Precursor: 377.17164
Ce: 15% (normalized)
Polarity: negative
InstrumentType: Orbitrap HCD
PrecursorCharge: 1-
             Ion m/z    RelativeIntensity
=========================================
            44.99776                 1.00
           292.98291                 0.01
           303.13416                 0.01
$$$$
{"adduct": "[M+HCOO]-", "neutral_mass": "332.1736", "formula": "C18H24N2O4", "rdbe": "8", "groups": "amide, benzene ring, piperidine", "smiles": "CC(=O)N1CCC(CNC(=O)CCc2cccc3c2OCO3)CC1"}
